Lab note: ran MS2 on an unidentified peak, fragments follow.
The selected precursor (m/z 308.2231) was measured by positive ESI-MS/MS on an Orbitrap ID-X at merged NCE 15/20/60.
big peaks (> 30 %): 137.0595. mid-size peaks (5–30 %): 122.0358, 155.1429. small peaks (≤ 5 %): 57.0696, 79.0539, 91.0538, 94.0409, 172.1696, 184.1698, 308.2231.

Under [M+H]+, neutral M equals 308.2231 - 1.0073 = 307.2158 Da.
With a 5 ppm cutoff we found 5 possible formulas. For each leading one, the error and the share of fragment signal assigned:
C15H30FNO4 -0.2 ppm, 9%
C11H29N7OS +1.3 ppm, 9%
C18H29NO3 +3.5 ppm, 100%
C16H31F2NS +4.2 ppm, 1%
C16H26FN5 -4.6 ppm, 3%
Fragment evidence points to C18H29NO3; deviation +3.5 ppm, 5 rings plus double bonds.
Fragment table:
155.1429 C10H19O+, loss of C8H11NO2
137.0595 C8H9O2+, loss of C10H21NO
122.0358 C7H6O2+, loss of C11H24NO
94.0409 C6H6O+, loss of C12H24NO2
Matched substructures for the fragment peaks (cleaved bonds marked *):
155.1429 *C(=O)CCCCCCCCC
137.0595 *Cc1ccc(O)c(OC)c1
122.0358 *c1ccc(O)c(OC)c1
94.0409 *c1ccc(O)c(*)c1
Can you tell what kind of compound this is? Benzenoids > Phenols
Documented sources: Capsicum annuum
So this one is n-vanillyldecanamide, C18H29NO3, with SMILES c1(O)ccc(CNC(=O)CCCCCCCCC)cc1OC.
